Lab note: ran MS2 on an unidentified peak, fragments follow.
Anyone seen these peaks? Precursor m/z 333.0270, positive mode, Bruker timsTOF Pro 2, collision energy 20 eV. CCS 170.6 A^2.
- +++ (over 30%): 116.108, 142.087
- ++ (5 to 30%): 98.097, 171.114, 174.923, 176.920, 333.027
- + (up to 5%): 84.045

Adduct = [M+H]+
Neutral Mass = 332.0194
Precursor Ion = C12H18BrN2O2S+
Fragments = 174.923 C5H4BrS+; 171.114 C8H15N2O2+; 142.087 C7H12NO2+; 116.108 C6H14NO+; 98.097 C6H12N+
Formula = C12H17BrN2O2S
Rdbe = 5
Groups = urea, morpholine, thiophene, aryl bromide
Smiles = c1sc(CNC(=O)N2CC(C)OC(C)C2)cc1Br
Name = N-[(4-bromothiophen-2-yl)methyl]-2,6-dimethylmorpholine-4-carboxamide
